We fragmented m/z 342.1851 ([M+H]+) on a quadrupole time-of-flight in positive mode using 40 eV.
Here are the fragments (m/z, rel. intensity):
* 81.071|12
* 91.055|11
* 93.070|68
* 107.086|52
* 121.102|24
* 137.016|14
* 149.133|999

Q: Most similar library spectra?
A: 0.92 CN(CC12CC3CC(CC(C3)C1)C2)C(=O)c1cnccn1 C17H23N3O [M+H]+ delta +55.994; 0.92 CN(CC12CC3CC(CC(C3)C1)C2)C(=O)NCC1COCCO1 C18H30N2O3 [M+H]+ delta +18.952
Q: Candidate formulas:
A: C16H27N3O3S (+1.5 ppm), C12H27N3O8 (-5.8 ppm), C14H26F3N3OS (+8.7 ppm); 39 CHNOPSFCl formulas within 10 ppm
Q: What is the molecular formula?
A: C16H27N3O3S
Q: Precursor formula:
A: C16H28N3O3S+
Q: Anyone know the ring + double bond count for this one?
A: 5
Q: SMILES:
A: CC12CC3CC(C1)CC(C(=O)N1CCN(S(N)(=O)=O)CC1)(C3)C2
Q: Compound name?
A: 4-(3-methyladamantane-1-carbonyl)piperazine-1-sulfonamide
